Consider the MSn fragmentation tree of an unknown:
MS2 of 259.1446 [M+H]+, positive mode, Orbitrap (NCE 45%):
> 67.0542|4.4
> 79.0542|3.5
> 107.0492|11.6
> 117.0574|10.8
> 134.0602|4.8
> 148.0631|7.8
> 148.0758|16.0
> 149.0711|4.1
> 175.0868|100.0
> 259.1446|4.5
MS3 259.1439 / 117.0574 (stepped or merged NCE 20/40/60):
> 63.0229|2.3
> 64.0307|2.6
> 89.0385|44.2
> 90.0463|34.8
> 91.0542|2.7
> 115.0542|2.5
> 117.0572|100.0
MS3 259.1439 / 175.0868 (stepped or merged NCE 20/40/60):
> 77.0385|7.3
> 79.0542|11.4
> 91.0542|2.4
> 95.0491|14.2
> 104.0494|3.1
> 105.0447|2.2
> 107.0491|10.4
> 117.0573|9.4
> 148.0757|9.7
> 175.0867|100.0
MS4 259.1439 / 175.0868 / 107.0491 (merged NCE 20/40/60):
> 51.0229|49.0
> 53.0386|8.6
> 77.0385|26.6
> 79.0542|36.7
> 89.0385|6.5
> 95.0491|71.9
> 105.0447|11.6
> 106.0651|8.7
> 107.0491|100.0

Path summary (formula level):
C15H19N2O2+, minus C5H8O gives C10H11N2O+, minus C3H4N2 gives C7H7O+
formula: C15H18N2O2
smiles: Cc1cccc2nc(N3CCOCC4(CC4)C3)oc12
name: 8-(7-methyl-1,3-benzoxazol-2-yl)-5-oxa-8-azaspiro[2.6]nonane
